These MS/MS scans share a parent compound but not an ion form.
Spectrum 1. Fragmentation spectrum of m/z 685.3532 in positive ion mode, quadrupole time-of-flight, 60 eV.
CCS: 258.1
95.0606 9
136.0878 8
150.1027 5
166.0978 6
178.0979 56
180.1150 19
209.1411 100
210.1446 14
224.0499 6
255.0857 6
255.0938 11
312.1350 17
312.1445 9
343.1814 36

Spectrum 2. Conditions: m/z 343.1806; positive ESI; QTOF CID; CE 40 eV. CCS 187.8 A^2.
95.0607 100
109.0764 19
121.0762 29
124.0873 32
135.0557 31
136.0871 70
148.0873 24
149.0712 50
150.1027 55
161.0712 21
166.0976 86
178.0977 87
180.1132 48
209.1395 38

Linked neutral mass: 342.1730 from 685.3532 as [2M+H]+; 342.1733 from 343.1806 as [M+H]+
FORMULA: C15H26N4O3S
FRAGMENTS: from the [2M+H]+ precursor, 209.1411 C10H17N4O+; 178.0979 C9H12N3O+; 166.0978 C8H12N3O+; 136.0878 C7H10N3+; 95.0606 C5H7N2+
SMILES: CNC(=O)C1CN(S(=O)(=O)CC(C)(C)C)CC1c1cnn(C)c1
NAME: (3R,4S)-1-(2,2-dimethylpropanesulfonyl)-N-methyl-4-(1-methyl-1H-pyrazol-4-yl)pyrrolidine-3-carboxamide
